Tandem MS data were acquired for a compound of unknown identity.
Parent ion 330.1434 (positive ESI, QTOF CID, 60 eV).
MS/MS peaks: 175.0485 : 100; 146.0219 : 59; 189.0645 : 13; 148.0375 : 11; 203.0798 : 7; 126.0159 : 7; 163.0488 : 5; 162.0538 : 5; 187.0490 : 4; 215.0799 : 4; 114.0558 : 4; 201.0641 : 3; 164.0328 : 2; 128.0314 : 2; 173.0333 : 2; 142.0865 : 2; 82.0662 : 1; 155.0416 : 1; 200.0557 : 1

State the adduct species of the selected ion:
[M+H]+
Molecular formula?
C15H18F3N3O2
Give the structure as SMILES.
O=C1OCCC1N1CCCN(c2ccc(C(F)(F)F)cn2)CC1
